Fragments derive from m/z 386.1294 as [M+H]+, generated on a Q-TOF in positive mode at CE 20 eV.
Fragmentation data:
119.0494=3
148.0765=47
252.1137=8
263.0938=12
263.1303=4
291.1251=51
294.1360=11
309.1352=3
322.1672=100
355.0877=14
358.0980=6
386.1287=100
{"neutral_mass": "385.1209", "precursor_ion": "C18H20N5O3S+", "fragments": "358.0980 C16H16N5O3S+; 355.0877 C17H15N4O3S+; 148.0765 C9H10NO+", "neutral_losses": "C2H4 (ethylene) to 358.0980, CH5N (methylamine) to 355.0877", "formula": "C18H19N5O3S", "rdbe": "12", "groups": "amide, sulfone, benzene ring, pyridine", "smiles": "c1cccc(-c2nnc(S(=O)(=O)Cc3cccc(C(=O)NC)c3)n2CC)n1"}
